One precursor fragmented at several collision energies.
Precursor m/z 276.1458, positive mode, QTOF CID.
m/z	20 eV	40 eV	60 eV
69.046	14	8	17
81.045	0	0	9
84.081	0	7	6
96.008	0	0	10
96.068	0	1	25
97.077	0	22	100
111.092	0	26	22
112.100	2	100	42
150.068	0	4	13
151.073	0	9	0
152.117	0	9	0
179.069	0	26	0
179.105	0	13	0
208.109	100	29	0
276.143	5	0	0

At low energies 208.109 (C10H14N3O2+) dominates the spectrum; 97.077 (C5H9N2+) does so at high energies.
{"adduct": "[M+H]+", "formula": "C13H17N5O2", "smiles": "CCN1CCN(C(=O)c2ccon2)CC1c1ncc[nH]1"}
